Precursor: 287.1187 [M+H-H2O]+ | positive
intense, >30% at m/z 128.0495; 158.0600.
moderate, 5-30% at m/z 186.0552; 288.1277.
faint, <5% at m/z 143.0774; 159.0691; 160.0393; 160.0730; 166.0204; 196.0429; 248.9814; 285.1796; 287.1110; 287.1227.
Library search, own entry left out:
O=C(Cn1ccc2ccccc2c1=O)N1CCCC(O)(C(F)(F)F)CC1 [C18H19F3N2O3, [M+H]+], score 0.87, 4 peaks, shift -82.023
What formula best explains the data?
C16H17FN2O3
Annotated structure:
O=C(Cn1ccc2ccccc2c1=O)N1CC(F)CC1CO
Instrument:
Bruker timsTOF Pro 2
Collision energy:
40 eV
CCS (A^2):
160.1
